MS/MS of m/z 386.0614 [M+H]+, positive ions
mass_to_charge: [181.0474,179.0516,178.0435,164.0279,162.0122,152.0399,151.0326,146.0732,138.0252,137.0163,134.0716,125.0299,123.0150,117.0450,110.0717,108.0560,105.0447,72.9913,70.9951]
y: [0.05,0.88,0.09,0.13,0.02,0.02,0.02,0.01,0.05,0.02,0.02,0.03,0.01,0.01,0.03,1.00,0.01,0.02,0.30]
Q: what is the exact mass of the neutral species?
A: 385.0530
Q: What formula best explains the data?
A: C16H14F3N3OS2
Q: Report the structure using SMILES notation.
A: Cn1cc(-c2nc(CS(=O)Cc3ccc(C(F)(F)F)cc3)cs2)cn1
Q: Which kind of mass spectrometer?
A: Bruker timsTOF Pro 2
Q: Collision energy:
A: 60 eV
Q: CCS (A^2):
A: 172.4
